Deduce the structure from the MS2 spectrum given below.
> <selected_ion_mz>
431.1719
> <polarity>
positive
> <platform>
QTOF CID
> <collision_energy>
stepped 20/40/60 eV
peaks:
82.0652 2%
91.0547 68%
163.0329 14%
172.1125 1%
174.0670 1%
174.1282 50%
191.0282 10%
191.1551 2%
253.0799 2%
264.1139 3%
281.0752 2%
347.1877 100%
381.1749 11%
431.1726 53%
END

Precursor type [M+H]+; M(neutral) = 431.1719 - 1.0073 = 430.1646 Da.
Of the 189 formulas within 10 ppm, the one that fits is C22H24F2N4OS (+1.7 ppm, RDBE 12).
Identify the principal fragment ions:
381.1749 C21H25N4OS+, loss of CF2
347.1877 C21H23N4O+, loss of CH2F2S
191.0282 C9H7N2OS+, loss of C13H18F2N2
174.1282 C12H16N+, loss of C10H9F2N3OS
163.0329 C8H7N2S+, loss of C14H18F2N2O
91.0547 C7H7+, loss of C15H18F2N4OS; benzyl/tropylium
Suggested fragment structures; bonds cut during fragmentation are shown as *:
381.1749 *Sc1nc2ccccc2n1CC(=O)NC1CCN(Cc2ccccc2)CC1
347.1877 *c1nc2ccccc2n1CC(=O)NC1CCN(Cc2ccccc2)CC1
191.0282 *Sc1nc2ccccc2n1CC(*)=O
174.1282 *C1CCN(Cc2ccccc2)CC1
The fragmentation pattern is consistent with O=C(Cn1c(SC(F)F)nc2ccccc21)NC1CCN(Cc2ccccc2)CC1, formula C22H24F2N4OS.
A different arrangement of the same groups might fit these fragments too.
